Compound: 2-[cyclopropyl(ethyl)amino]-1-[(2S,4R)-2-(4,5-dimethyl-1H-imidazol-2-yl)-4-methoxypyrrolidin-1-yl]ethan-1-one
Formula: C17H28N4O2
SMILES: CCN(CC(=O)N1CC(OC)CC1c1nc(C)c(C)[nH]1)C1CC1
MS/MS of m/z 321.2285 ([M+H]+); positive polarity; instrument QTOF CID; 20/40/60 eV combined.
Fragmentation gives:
(97.0765,10) <C5H9N2+>, (98.0972,79) <C6H12N+>, (109.0773,8) <C6H9N2+>, (126.0917,37) <C7H12NO+>, (135.0924,3) <C8H11N2+>, (137.0714,3) <C7H9N2O+>, (143.1184,3) <C7H15N2O+>, (147.0927,100) <C9H11N2+>, (149.1079,3) <C9H13N2+>, (164.1194,3) <C9H14N3+>, (176.1194,3) <C10H14N3+>, (190.0985,11) <C10H12N3O+>, (196.1453,16) <C10H18N3O+>, (204.1137,4) <C11H14N3O+>, (207.1498,10) <C12H19N2O+>, (208.1454,12) <C11H18N3O+>, (236.1401,60) <C12H18N3O2+>, (289.2030,9) <C16H25N4O+>, (303.2184,4) <C17H27N4O+>, (321.2290,34) <C17H29N4O2+>
Ion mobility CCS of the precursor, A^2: 176.4
